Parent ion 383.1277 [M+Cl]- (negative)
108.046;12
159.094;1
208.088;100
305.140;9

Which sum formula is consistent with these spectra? C20H20N4O2. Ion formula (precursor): C20H20ClN4O2-. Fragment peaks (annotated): 305.140 C18H17N4O-, 208.088 C13H10N3-, 108.046 C6H6NO-. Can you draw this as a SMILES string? CC(=O)N1CCC(C(=O)Nc2cccc(-c3nc4ccccc4[nH]3)c2)C1. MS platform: Bruker timsTOF Pro 2. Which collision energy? 60 eV. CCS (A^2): 271.9.
